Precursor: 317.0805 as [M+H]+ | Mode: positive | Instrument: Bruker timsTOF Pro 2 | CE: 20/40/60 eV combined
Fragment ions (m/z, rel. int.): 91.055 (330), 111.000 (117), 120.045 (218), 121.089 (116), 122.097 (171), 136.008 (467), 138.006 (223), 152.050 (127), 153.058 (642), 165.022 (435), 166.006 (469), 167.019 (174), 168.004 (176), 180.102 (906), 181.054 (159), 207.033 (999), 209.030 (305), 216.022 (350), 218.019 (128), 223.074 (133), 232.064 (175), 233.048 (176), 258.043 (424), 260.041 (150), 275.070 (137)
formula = C15H13ClN4O2
precursor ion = C15H14ClN4O2+
smiles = Cc1nc(C(NC(=O)c2ccc[nH]2)c2ccc(Cl)cc2)no1
name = N-[(4-chlorophenyl)(5-methyl-1,2,4-oxadiazol-3-yl)methyl]-1H-pyrrole-2-carboxamide
